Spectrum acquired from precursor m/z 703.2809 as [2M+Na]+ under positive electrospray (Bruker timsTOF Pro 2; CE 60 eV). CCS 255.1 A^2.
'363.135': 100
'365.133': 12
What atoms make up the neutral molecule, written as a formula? C16H24N2O4S. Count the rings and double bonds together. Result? 6.
